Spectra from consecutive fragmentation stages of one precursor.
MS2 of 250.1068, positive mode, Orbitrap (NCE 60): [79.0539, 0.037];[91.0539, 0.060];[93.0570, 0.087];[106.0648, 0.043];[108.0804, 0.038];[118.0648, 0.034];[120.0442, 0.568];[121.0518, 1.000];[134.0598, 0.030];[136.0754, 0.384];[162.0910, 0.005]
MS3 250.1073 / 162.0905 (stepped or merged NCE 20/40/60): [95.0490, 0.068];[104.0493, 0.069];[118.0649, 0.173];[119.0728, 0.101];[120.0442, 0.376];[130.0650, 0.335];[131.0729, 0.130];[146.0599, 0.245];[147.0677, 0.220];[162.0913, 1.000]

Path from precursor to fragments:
C13H16NO4+, minus C3H4O3 gives C10H12NO+
ADDUCT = [M+H]+
FORMULA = C13H15NO4
SMILES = C(=O)(O)C1CCC(=O)N(c2ccccc2OC)C1
